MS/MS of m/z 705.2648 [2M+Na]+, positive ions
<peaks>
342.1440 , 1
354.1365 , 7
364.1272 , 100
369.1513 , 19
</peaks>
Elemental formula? C18H19N3O4
MS2 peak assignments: 364.1272 C18H19N3NaO4+
Instrument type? Bruker timsTOF Pro 2
Collision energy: stepped 20/40/60 eV
Collision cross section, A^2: 256.1
